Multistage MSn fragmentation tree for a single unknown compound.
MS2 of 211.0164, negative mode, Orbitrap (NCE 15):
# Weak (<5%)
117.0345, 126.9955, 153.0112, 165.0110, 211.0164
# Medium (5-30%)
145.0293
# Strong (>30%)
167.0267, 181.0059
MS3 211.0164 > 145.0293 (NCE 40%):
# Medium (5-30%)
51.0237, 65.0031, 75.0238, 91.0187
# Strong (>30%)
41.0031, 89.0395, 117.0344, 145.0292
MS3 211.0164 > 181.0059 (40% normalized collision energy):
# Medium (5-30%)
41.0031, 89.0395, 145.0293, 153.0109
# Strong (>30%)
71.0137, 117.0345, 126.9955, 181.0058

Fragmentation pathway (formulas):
C10H8ClO3- -(CH3ClO)-> C9H5O2-
C10H8ClO3- -(CH2O)-> C9H6ClO2-
1. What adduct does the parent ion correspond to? [M-H]-
2. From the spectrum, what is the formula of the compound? C10H9ClO3
3. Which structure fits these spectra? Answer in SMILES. Clc1cccc2c1OCCC2C(=O)O
